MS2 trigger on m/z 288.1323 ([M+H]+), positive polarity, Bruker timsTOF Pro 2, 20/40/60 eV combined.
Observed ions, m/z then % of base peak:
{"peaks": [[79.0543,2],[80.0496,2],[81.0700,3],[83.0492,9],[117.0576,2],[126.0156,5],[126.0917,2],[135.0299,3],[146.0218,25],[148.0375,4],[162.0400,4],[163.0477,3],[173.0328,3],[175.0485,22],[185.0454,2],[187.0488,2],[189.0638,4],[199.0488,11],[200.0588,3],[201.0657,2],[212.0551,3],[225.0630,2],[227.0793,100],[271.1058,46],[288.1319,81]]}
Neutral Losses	H3N (ammonia) to 271.1058
Formula	C13H16F3N3O
Groups	amide; pyridine; piperidine; trifluoromethyl
Smiles	NC(=O)CC1CCN(c2cc(C(F)(F)F)ccn2)CC1
